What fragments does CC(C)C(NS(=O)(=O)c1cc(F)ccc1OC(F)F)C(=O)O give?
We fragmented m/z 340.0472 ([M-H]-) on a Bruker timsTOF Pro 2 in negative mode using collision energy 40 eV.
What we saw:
(246.060, 2); (239.995, 5); (189.998, 89); (174.987, 3); (171.988, 11); (161.022, 5); (111.025, 100)
CCS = 161.9
